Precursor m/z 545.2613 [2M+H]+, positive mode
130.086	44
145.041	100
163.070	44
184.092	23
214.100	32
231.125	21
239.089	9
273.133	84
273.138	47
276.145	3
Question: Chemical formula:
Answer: C14H16N4O2
Question: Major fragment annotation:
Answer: 273.133 C14H17N4O2+; 231.125 C12H15N4O+; 145.041 C8H5N2O+
Question: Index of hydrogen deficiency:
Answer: 9
Question: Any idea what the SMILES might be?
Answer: CC(=O)N1CC(C)(NC(=O)c2cc3cccn3cn2)C1
Question: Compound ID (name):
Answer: N-(1-acetyl-3-methylazetidin-3-yl)pyrrolo[1,2-c]pyrimidine-3-carboxamide
Question: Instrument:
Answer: Bruker timsTOF Pro 2
Question: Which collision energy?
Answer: 40 eV
Question: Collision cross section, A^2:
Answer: 223.0
